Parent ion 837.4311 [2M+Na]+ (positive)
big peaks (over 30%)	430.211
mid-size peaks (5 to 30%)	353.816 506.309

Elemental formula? C24H29N3O3. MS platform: Bruker timsTOF Pro 2. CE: 20 eV. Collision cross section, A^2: 276.5.
